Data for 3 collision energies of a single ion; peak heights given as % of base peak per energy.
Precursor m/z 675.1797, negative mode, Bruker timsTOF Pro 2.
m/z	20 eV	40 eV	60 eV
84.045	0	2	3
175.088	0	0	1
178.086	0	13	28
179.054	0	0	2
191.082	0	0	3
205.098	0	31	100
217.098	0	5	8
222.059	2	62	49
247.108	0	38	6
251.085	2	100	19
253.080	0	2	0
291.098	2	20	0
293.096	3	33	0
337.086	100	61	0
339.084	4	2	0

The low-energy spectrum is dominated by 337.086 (C15H17N2O5S-), the high-energy spectrum by 205.098 (C11H13N2O2-).
Which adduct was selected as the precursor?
[2M-H]-
What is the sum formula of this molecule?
C15H18N2O5S
Any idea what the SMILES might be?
COc1ccc(CNC(=O)C2CSCN2C(C)=O)cc1C(=O)O
Which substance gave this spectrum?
5-{[(3-acetyl-1,3-thiazolidin-4-yl)formamido]methyl}-2-methoxybenzoic acid
